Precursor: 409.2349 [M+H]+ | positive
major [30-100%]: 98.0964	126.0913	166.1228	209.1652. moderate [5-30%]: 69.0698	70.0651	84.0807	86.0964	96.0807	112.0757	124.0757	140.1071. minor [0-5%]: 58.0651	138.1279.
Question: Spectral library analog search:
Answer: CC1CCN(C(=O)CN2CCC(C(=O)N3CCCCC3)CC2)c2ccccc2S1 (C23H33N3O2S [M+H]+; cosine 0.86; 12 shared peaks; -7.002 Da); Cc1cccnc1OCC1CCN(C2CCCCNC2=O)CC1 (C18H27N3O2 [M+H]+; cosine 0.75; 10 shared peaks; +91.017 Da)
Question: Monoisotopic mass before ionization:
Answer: 408.2274
Question: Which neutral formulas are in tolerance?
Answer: C22H28N6O2 (+0.6 ppm), C14H29F5N6O2 (+1.0 ppm), C19H37FN2O2S2 (-1.0 ppm), C21H33ClN4O2 (-3.9 ppm), C19H34F2N2O3S (+4.4 ppm); 37 CHNOPSFCl formulas within 5 ppm
Question: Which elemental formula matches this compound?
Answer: C22H28N6O2
Question: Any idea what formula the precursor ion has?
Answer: C22H29N6O2+
Question: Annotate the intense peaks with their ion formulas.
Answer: 209.1652 C12H21N2O+, 166.1228 C10H16NO+, 126.0913 C7H12NO+, 124.0757 C7H10NO+, 112.0757 C6H10NO+, 98.0964 C6H12N+, 96.0807 C6H10N+, 70.0651 C4H8N+
Question: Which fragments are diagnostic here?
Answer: 84.0807 = tetrahydropyridinium (piperidine type)
Question: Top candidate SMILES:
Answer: Cn1c(=O)c2ccccc2n2c(CN3CCC(C(=O)N4CCCCC4)CC3)nnc12
Question: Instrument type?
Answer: Orbitrap ID-X
Question: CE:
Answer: NCE 60
